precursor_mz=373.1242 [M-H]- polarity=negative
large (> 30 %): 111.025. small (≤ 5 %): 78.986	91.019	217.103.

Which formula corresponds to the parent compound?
C16H23FN2O5S
MS2 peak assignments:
111.025 C6H4FO-
Detected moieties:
carboxylic acid, tertiary amine, sulfonamide, benzene ring, piperidine, aryl fluoride
Tentative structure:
c1(F)ccc(OCCN(CC(=O)O)C2CCN(S(C)(=O)=O)CC2)cc1
Which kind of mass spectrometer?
Bruker timsTOF Pro 2
CE:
40 eV
Collision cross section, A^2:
186.2
